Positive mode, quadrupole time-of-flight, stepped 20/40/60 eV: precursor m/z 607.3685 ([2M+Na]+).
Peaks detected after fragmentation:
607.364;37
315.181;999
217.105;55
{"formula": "C15H24N4O2", "precursor_ion": "C30H48N8NaO4+", "smiles": "O=C(CC1(O)CCCCC1)N1CCCCC1c1nc[nH]n1", "name": "2-(1-hydroxycyclohexyl)-1-[2-(1H-1,2,4-triazol-3-yl)piperidin-1-yl]ethan-1-one"}
